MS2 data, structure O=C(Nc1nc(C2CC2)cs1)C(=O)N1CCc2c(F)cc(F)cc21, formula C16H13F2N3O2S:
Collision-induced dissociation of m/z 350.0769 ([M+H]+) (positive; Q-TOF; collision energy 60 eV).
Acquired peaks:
(70.9960 7);(85.9702 22);(97.0112 6);(99.0271 8);(111.9858 4);(138.9966 100) = C5H3N2OS+;(140.0172 2);(164.0316 2) = C9H4F2N+;(167.0279 37) = C7H7N2OS+
Ion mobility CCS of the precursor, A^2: 181.8
